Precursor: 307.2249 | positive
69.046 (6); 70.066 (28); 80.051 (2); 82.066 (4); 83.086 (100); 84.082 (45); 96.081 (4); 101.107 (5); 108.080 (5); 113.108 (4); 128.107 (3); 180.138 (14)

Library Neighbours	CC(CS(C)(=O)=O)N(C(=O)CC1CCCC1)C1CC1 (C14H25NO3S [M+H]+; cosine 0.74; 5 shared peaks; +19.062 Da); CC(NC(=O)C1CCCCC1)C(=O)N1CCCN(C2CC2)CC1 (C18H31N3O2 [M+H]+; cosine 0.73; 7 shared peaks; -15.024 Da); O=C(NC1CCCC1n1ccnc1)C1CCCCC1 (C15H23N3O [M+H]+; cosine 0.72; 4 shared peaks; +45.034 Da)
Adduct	[M+H]+
Candidate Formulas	C15H26N6O (+2.7 ppm), C17H32F2S (-5.4 ppm), C19H30O3 (-6.1 ppm), C14H30N2O5 (+7.0 ppm), C16H31FO4 (-9.8 ppm); 13 CHNOPSFCl formulas within 10 ppm
Formula	C15H26N6O
Diagnostic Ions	84.082 = tetrahydropyridinium (piperidine type)
Smiles	C1CCCCC1C(=O)NC1CCN(Cc2nnn(C)n2)CC1
Instrument	Bruker timsTOF Pro 2
Collision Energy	60 eV
